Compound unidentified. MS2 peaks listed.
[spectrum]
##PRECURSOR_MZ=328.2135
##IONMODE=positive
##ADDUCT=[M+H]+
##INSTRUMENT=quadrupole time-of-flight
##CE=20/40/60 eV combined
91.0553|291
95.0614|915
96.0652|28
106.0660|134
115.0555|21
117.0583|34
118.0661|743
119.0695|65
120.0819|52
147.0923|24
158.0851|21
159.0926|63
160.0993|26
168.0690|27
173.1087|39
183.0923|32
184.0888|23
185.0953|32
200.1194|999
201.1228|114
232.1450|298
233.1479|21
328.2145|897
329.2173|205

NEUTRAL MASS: 327.2059
FORMULA: C18H25N5O
RDBE: 9
SMILES: CC(=O)N1CCN(Cc2cccc(NCc3ccnn3C)c2)CC1
